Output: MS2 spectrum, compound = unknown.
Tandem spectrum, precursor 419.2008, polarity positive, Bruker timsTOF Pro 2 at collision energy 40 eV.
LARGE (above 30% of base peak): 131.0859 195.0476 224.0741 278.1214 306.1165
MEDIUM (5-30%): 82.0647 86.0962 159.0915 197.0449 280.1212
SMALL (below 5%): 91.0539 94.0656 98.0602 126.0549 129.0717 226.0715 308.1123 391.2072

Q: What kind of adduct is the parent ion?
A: [M+H-NH3]+
Q: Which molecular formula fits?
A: C22H33N3O4S
Q: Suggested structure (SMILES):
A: CC(C)(C)C(NC(=O)C1CCN(S(=O)(=O)c2ccc3c(c2)CCCC3)CC1)C(N)=O
